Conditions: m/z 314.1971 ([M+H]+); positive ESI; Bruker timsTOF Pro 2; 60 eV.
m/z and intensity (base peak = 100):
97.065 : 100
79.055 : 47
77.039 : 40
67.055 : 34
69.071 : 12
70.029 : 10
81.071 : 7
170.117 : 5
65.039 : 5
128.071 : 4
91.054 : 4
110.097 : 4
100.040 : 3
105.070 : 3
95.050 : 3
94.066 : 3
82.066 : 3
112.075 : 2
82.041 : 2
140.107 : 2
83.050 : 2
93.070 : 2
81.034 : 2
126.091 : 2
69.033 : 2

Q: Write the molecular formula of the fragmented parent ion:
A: C16H28NO5+
Q: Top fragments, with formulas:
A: 97.065 C6H9O+; 79.055 C6H7+; 77.039 C6H5+
Q: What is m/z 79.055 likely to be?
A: C6H7+
Q: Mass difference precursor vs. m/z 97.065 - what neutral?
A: C10H19NO4
Q: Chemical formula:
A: C16H27NO5
Q: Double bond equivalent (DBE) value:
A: 4
Q: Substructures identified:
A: amide, methoxy, morpholine
Q: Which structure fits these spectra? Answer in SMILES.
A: COCC1(C(=O)N2CCOC3(CCOCC3)C2)CCOCC1
Q: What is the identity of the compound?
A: 4-[4-(methoxymethyl)oxane-4-carbonyl]-1,9-dioxa-4-azaspiro[5.5]undecane
